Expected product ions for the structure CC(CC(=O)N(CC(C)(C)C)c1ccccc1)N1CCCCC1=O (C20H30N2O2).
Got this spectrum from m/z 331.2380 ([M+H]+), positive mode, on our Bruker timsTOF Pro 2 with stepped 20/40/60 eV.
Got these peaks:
mz	RelativeIntensity
168.1033	1000
126.0919	453
100.0762	269
98.0967	118
162.0918	27
CCS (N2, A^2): 184.0
